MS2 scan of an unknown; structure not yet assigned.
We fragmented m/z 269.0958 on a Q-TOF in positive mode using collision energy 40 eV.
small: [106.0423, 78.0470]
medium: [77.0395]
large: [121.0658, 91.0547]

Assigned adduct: [M+H]+. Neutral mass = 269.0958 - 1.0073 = 268.0885 Da.
Of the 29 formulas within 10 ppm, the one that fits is C12H16N2O3S (+1.3 ppm, RDBE 6).
What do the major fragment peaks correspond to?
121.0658 C8H9O+, loss of C4H8N2O2S
106.0423 C7H6O+, loss of C5H11N2O2S
91.0547 C7H7+, loss of C5H10N2O3S; benzyl/tropylium
78.0470 C6H6+, loss of C6H11N2O3S
77.0395 C6H5+, loss of C6H12N2O3S; phenyl
Pieces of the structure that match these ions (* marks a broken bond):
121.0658 *Cc1cccc(OC)c1
106.0423 *c1cccc(OC)c1
91.0547 *Cc1cccc(*)c1
78.0470 *c1cccc(*)c1
All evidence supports C12H16N2O3S with the connectivity c1(OC)cccc(CSC(C)C(=O)NC(N)=O)c1.
A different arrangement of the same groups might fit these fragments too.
